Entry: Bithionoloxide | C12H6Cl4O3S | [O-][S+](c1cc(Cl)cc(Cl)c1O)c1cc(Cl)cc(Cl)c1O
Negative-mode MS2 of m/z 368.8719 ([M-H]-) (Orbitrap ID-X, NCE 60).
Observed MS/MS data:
ProductMz	79.9723	124.9797	160.9563	171.9389	172.9466	175.9434	207.9152
intensity	0.02	0.19	1.00	0.02	0.17	0.47	0.81
label	-	C6H2ClO-	C6H3Cl2O-	C6HClO2S-	C6H2ClO2S-	-	C6H2Cl2O2S-
